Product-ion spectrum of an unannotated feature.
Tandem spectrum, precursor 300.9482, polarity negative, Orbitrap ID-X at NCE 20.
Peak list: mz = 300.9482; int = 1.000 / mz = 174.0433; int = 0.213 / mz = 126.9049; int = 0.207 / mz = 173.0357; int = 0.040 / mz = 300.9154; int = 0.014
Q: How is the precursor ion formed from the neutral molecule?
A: [M-H]-
Q: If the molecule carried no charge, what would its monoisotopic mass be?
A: 301.9552
Q: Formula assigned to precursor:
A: C9H6IN2O2-
Q: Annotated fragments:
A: 174.0433 C9H6N2O2-, 173.0357 C9H5N2O2-, 126.9049 I-
Q: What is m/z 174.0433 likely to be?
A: C9H6N2O2-
Q: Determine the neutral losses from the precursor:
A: I (an iodine radical) to 174.0433, HI (hydrogen iodide) to 173.0357
Q: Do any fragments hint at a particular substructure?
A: 126.9049 = iodide
Q: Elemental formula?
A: C9H7IN2O2
Q: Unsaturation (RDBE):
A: 7
Q: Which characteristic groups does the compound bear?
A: ester; methoxy; benzene ring; pyrazole
Q: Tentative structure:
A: COC(=O)c1ccc2n[nH]c(I)c2c1
Q: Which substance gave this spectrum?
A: methyl 3-iodo-1H-indazole-5-carboxylate
